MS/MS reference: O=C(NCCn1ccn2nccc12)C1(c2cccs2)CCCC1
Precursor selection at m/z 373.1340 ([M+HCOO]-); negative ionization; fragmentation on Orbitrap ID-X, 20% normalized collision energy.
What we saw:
HIGH, >30% at m/z 44.9976,327.1280.
MID, 5-30% at m/z 106.0404.
LOW, <5% at m/z 337.0535.
